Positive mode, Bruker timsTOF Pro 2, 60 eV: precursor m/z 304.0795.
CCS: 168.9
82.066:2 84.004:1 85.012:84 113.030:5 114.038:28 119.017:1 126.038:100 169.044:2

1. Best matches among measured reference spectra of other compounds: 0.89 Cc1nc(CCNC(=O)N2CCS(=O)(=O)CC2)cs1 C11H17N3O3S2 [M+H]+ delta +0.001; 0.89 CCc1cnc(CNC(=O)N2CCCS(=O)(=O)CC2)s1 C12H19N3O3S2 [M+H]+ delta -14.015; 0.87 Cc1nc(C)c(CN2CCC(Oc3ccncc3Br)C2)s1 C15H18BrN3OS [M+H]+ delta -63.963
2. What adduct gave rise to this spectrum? [M+H]+
3. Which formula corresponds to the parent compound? C11H17N3O3S2
4. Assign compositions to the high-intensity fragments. 126.038 C6H8NS+, 114.038 C5H8NS+, 113.030 C5H7NS+
5. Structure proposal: Cc1nc(CCNC(=O)NC2CCS(=O)(=O)C2)cs1
